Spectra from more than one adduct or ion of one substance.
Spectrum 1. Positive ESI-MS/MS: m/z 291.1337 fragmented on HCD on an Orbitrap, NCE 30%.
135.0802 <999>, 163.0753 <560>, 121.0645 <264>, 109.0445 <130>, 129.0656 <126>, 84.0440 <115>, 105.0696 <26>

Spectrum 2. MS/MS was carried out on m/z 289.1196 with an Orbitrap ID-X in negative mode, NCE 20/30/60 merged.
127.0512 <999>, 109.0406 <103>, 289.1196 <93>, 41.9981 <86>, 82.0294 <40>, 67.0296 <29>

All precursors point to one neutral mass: 290.1264 from 291.1337 as [M+H]+, 290.1269 from 289.1196 as [M-H]-.
Provide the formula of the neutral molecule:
C15H18N2O4
Determine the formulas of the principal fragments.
from the [M-H]- precursor, 127.0512 C5H7N2O2-, 109.0406 C5H5N2O-, 82.0294 C4H4NO-, 41.9981 CNO-
Compound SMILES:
COc1cccc(CCC(=O)NC2CCC(=O)NC2=O)c1
